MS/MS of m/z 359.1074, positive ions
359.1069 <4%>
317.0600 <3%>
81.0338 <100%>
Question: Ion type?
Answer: [M+H]+
Question: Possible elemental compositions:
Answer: C20H20Cl2N2 (-0.6 ppm), C13H21F2O7P (+2.3 ppm), C18H18N2O4S (+3.9 ppm), C15H22ClF3O2S (+5.6 ppm), C8H19ClF4N6OS (+9.9 ppm); 115 CHNOPSFCl formulas within 10 ppm
Question: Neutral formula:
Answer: C18H18N2O4S
Question: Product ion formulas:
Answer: 317.0600 C15H13N2O4S+, 81.0338 C5H5O+
Question: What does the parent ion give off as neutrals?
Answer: C3H6 (propene) to 317.0600
Question: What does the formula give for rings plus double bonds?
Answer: 11
Question: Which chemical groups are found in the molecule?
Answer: ester; methoxy; thioether; benzene ring; furan; pyrimidine
Question: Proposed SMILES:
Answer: c1cc2c(=O)n(Cc3ccco3)c(SC(C)C)nc2cc1C(=O)OC
Question: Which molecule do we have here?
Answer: methyl 3-[(furan-2-yl)methyl]-4-oxo-2-(propan-2-ylsulfanyl)-3,4-dihydroquinazoline-7-carboxylate
Question: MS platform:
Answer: Bruker timsTOF Pro 2
Question: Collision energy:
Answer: stepped 20/40/60 eV
Question: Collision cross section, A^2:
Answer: 184.4
